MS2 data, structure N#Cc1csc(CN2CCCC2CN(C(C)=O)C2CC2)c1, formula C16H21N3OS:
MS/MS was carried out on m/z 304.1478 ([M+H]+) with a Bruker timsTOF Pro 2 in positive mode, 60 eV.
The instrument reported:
84.080	100	C5H10N+
122.006	74	C6H4NS+
126.092	39	C7H12NO+
94.995	10	C5H3S+
78.034	10	C5H4N+
82.065	9	C5H8N+
70.065	9	C4H8N+
94.065	7	C6H8N+
122.096	6	C8H12N+
85.051	5	C4H7NO+
80.049	5	C5H6N+
